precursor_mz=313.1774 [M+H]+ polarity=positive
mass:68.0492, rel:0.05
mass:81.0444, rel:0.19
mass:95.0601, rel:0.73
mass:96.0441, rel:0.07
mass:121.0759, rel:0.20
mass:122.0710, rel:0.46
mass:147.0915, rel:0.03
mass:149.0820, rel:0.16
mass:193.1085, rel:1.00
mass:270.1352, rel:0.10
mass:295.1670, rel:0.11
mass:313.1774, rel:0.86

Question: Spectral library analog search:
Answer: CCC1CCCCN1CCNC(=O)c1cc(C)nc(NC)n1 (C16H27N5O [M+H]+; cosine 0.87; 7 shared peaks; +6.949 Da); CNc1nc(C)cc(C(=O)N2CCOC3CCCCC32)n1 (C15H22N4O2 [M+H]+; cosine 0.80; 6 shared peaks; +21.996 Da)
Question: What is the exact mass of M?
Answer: 312.1699
Question: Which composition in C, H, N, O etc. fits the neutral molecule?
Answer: C16H20N6O
Question: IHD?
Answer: 10
Question: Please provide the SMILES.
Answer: N(C)c1nc(C)cc(C(=O)N2CCN(c3ccccn3)CC2)n1
Question: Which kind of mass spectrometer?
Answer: Orbitrap ID-X
Question: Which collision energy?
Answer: merged NCE 20/30/60
